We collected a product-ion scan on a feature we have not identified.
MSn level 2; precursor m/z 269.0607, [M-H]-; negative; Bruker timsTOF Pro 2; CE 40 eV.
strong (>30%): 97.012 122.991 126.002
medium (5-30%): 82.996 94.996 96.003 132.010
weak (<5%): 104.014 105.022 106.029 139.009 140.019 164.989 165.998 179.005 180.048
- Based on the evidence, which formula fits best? C11H14N2O4S
- What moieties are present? carboxylic acid, amide, thiophene
- Suggested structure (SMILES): O=C(O)CN(CCC)C(=O)c1ccc(C(N)=O)s1
- Molecule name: 2-[1-(5-carbamoylthiophen-2-yl)-N-propylformamido]acetic acid
